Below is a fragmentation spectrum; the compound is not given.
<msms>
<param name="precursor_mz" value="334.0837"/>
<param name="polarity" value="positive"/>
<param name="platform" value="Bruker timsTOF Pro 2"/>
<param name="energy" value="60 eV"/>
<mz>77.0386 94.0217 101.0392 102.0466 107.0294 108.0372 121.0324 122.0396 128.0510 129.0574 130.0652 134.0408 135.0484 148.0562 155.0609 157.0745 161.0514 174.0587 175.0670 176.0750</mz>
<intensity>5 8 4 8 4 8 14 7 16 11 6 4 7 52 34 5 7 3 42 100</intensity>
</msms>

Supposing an [M+H]+ ion, M works out to 334.0837 - 1.0073 = 333.0764 Da.
Accurate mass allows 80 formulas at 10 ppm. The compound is C13H14F3N3O2S (+1.6 ppm, 7 rings plus double bonds).
How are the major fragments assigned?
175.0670 C10H8FN2+, loss of C3H7F2NO2S
161.0514 C9H6FN2+, loss of C4H9F2NO2S
157.0745 C10H9N2+, loss of C3H6F3NO2S
155.0609 C10H7N2+, loss of C3H8F3NO2S
77.0386 C6H5+, loss of C7H10F3N3O2S; phenyl
The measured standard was N-(2,2-difluoroethyl)-3-fluoro-N-methyl-4-(4-methyl-1H-pyrazol-1-yl)benzene-1-sulfonamide (C13H14F3N3O2S), SMILES Cc1cnn(-c2ccc(S(=O)(=O)N(C)CC(F)F)cc2F)c1.
